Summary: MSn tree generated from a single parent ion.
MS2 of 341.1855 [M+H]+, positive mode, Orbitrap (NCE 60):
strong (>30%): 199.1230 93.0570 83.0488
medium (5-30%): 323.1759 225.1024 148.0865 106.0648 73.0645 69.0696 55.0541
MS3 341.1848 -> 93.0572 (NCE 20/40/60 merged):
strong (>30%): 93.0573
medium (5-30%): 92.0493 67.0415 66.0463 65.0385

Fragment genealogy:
C20H25N2O3+ -(C14H18NO3)-> C6H7N+
1. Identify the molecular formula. C20H24N2O3
2. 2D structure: CC(C)(CC(=O)O)CC(=O)Nc1cccc(CCc2ccncc2)c1
